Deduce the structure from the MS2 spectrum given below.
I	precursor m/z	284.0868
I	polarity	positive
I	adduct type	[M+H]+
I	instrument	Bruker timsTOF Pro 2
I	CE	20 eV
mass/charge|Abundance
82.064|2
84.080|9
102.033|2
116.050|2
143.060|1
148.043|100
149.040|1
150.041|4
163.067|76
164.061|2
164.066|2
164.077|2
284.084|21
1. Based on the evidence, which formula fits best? C12H14FN3O2S
2. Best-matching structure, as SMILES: N#Cc1ccc(NCCN2CCCS2(=O)=O)c(F)c1
